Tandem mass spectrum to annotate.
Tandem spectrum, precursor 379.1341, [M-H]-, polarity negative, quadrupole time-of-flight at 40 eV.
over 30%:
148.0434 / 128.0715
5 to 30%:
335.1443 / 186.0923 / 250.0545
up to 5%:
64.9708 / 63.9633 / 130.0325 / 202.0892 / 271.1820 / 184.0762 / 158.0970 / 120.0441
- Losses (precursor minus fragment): CO2 (carbon dioxide) to 335.1443
- What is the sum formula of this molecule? C18H24N2O5S
- Give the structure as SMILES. O=C(O)C1CCCN(S(=O)(=O)C2CCCN(C(=O)c3ccccc3)C2)C1
